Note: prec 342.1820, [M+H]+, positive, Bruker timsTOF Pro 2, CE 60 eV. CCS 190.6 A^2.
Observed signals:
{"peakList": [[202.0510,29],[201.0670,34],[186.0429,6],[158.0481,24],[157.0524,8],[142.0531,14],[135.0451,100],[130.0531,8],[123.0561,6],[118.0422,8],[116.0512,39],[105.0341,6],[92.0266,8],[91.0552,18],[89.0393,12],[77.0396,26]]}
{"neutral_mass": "341.1739", "precursor_ion": "C19H24N3O3+", "fragments": "202.0510 C11H8NO3+; 201.0670 C11H9N2O2+; 116.0512 C8H6N+", "diagnostic_ions": "77.0396 = phenyl", "formula": "C19H23N3O3", "rdbe": "10", "groups": "amide; methoxy; tertiary amine; benzene ring; piperazine", "name": "1-(cyclopropylmethyl)-4-[5-(2-methoxyphenyl)-1,2-oxazole-3-carbonyl]piperazine", "smiles": "o1nc(C(=O)N2CCN(CC3CC3)CC2)cc1-c1ccccc1OC"}
